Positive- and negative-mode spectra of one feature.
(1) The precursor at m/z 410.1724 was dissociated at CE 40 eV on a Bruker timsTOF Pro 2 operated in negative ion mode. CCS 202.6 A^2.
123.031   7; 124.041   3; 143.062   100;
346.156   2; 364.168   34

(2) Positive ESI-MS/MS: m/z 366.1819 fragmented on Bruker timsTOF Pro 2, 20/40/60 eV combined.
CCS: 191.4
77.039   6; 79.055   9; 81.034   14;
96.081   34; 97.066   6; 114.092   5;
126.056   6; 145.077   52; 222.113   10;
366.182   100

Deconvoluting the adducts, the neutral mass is 365.1742 from 410.1724 as [M+HCOO]-; 365.1746 from 366.1819 as [M+H]+.
Question: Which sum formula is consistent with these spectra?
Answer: C21H23N3O3
Question: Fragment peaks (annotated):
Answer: from the [M+H]+ precursor, 222.113 C12H16NO3+; 145.077 C9H9N2+; 96.081 C6H10N+; 81.034 C5H5O+; 79.055 C6H7+
Question: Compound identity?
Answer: rac-2-(furan-3-yl)-N-[(1R,2R)-2-hydroxy-4-[(2-phenyl-1H-imidazol-1-yl)methyl]cyclopentyl]acetamide
Question: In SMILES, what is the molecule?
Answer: O=C(Cc1ccoc1)NC1CC(Cn2ccnc2-c2ccccc2)CC1O
